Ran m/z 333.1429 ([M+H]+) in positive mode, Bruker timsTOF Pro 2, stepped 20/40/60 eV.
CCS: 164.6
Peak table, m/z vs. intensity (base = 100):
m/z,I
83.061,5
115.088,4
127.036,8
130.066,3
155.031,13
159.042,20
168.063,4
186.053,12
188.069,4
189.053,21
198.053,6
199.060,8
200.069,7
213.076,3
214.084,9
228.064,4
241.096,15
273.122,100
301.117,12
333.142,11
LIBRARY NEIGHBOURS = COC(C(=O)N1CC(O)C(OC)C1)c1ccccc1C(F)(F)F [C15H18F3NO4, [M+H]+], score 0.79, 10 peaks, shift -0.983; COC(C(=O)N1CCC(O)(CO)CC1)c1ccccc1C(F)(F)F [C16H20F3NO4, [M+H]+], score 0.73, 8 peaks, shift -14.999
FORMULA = C15H19F3N2O3
NEUTRAL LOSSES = CH4O (methanol) to 301.117
GROUPS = amide; methoxy; benzene ring; piperazine; trifluoromethyl
SMILES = COC(C(=O)N1CCN(OC)CC1)c1ccccc1C(F)(F)F
NAME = 2-methoxy-1-(4-methoxypiperazin-1-yl)-2-[2-(trifluoromethyl)phenyl]ethan-1-one
